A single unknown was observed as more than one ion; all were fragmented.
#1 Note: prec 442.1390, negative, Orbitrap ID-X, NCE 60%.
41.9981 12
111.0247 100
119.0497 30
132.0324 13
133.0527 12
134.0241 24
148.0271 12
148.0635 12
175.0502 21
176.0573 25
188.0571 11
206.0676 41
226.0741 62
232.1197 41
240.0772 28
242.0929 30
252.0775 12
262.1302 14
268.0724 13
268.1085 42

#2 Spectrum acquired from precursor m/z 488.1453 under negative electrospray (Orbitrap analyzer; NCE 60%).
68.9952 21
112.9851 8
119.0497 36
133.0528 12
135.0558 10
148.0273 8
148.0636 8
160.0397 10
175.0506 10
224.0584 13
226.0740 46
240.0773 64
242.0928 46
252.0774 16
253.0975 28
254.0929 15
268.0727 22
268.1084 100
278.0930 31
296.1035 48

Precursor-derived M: 443.1463 from 442.1390 as [M-H]-, 443.1471 from 488.1453 as [M+HCOO]-.
formula	C25H21N3O5
fragments	from the [M+HCOO]- precursor, 296.1035 C16H14N3O3-, 268.1084 C15H14N3O2-, 242.0928 C13H12N3O2-, 240.0773 C13H10N3O2-, 119.0497 C8H7O-
smiles	CC1Oc2ccc(NC(=O)c3cccc(NC(=O)C4Cc5ccccc5O4)c3)cc2NC1=O
